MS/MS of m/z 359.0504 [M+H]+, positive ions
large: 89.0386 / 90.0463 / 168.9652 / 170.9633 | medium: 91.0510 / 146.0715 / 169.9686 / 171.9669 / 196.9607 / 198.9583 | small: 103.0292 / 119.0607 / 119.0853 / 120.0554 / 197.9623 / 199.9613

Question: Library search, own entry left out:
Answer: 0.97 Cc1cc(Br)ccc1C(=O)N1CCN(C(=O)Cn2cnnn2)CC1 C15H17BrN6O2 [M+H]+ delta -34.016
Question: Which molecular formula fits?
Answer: C16H15BrN4O
Question: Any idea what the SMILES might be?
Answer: Cc1ccc(Br)cc1C(=O)NCCNc1ccc(C#N)cn1
Question: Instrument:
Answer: Bruker timsTOF Pro 2
Question: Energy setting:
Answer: 60 eV
Question: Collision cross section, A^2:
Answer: 183.5
